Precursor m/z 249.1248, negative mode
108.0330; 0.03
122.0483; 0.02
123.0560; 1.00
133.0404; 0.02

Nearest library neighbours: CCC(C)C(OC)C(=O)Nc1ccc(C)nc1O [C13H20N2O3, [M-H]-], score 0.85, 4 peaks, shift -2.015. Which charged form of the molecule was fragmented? [M-H]-. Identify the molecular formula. C13H18N2O3. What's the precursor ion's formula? C13H17N2O3-. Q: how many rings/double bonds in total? 6. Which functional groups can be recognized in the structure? amide, alcohol, pyridine. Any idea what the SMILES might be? C1(C(C)(O)C(=O)Nc2ccc(C)nc2O)CCC1. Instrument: Bruker timsTOF Pro 2. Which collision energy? 40 eV. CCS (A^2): 158.7.
